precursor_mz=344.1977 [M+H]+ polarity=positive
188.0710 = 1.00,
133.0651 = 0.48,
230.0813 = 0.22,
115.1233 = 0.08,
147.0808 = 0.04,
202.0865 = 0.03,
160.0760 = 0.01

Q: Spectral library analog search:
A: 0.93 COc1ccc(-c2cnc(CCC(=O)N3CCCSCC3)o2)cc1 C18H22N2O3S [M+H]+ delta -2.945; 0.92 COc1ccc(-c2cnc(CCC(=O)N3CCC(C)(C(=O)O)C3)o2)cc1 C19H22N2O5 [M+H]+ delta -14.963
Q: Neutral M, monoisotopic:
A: 343.1896
Q: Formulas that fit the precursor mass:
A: C19H25N3O3 (+2.4 ppm), C16H29N3O3S (-7.4 ppm), C12H30FN5OS2 (+8.3 ppm), C24H25NO (-9.3 ppm), C12H30N3O6P (+9.3 ppm); 39 CHNOPSFCl formulas within 10 ppm
Q: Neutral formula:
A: C19H25N3O3
Q: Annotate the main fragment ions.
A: 230.0813 C13H12NO3+; 188.0710 C11H10NO2+; 115.1233 C6H15N2+
Q: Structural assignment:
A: CCN1CCN(C(=O)CCc2ncc(-c3ccc(OC)cc3)o2)CC1
Q: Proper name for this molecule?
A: 1-(4-ethylpiperazin-1-yl)-3-[5-(4-methoxyphenyl)-1,3-oxazol-2-yl]propan-1-one
Q: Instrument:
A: Bruker timsTOF Pro 2
Q: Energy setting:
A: 40 eV
Q: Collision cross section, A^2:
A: 190.4
